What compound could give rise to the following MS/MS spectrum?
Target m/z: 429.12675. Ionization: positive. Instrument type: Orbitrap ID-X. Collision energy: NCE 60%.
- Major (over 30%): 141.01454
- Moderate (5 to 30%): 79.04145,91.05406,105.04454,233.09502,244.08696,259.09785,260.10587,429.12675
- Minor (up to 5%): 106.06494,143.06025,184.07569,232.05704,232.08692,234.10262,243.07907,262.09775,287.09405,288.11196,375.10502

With [M+H]+ as the ion type, we get M = 429.12675 - 1.0073 = 428.1195.
For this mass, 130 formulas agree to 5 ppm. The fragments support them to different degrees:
C17H16N8O6 +0.5 ppm, 99%
C23H14F2N6O -0.6 ppm, 99%
C15H16ClF3N10 -1.2 ppm, 99%
C23H14F2N6O or C17H16N8O6? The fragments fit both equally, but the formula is C23H14F2N6O (-0.6 ppm, RDBE 19).
Main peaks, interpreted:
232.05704 C13H8F2NO+, loss of C10H7N5
141.01454 C7H3F2O+, loss of C16H12N6
Proposed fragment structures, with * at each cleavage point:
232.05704 *c1cccc(NC(=O)c2c(F)cccc2F)c1
141.01454 *C(=O)c1c(F)cccc1F
Final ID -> O=C(Nc1cccc(-c2ccc3nnc(-c4ccncc4)n3n2)c1)c1c(F)cccc1F | C23H14F2N6O
